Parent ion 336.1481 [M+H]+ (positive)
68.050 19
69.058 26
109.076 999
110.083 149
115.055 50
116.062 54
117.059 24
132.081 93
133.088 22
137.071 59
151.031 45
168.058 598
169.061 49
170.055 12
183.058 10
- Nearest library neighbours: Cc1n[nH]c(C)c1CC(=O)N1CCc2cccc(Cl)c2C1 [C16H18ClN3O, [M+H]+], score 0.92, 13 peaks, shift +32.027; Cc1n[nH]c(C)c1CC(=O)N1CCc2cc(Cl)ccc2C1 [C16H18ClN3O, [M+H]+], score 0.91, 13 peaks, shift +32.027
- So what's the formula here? C17H22ClN3O2
- Write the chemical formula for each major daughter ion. 168.058 C9H11ClN+; 151.031 C9H8Cl+; 137.071 C7H9N2O+; 132.081 C9H10N+; 116.062 C9H8+; 115.055 C9H7+; 109.076 C6H9N2+
- What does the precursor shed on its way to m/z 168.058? C8H12N2O2
- Functional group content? amide; methoxy; benzene ring; pyrazole; aryl chloride
- Elucidated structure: c1(C)[nH]nc(C)c1CC(=O)NC(C)C(OC)c1ccccc1Cl
- Instrument: Bruker timsTOF Pro 2
- Collision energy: 40 eV
